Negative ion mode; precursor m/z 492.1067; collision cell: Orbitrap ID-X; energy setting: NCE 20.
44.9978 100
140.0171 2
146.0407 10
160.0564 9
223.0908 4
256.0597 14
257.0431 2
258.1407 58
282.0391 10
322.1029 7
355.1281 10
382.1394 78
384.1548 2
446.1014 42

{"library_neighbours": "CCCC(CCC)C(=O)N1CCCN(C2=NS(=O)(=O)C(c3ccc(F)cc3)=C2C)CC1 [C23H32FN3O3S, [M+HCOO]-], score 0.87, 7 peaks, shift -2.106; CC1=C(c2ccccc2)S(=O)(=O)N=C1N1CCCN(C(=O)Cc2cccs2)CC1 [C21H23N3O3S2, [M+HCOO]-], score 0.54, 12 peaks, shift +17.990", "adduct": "[M+HCOO]-", "candidate_formulas": "C21H22FN3O3S2 (-0.4 ppm), C15H21F4N3O6S (-0.5 ppm), C20H24ClF2NO4S (+0.5 ppm), C16H17F4N7O2S (-3.5 ppm); 139 CHNOPSFCl formulas within 5 ppm", "formula": "C21H22FN3O3S2", "neutral_losses": "CH2O2 (formic acid from the adduct) to 446.1014", "name": "1-{4-[5-(4-FLUOROPHENYL)-4-METHYL-1,1-DIOXIDO-3-ISOTHIAZOLYL]-1,4-DIAZEPAN-1-YL}-2-(3-THIENYL)ETHANONE", "smiles": "CC1=C(c2ccc(F)cc2)S(=O)(=O)N=C1N1CCCN(C(=O)Cc2ccsc2)CC1"}
